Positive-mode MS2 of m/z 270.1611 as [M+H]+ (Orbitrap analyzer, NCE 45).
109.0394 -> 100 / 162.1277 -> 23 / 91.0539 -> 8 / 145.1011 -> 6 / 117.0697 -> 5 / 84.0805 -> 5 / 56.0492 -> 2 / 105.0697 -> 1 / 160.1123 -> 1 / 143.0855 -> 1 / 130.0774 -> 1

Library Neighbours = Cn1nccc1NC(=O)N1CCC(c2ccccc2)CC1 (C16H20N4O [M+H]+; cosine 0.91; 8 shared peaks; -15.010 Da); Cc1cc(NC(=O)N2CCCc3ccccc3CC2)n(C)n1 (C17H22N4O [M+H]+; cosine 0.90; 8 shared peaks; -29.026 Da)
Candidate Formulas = C14H24NO2P (-2.4 ppm), C8H21ClFN7 (+2.7 ppm), C15H24ClNO (-3.0 ppm), C16H19N3O (+3.8 ppm); 6 CHNOPSFCl formulas within 5 ppm
Formula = C16H19N3O
Diagnostic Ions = 91.0539 = benzyl/tropylium, 84.0805 = tetrahydropyridinium (piperidine type)
Smiles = Cc1[nH]ncc1C(=O)N1CCC(c2ccccc2)CC1
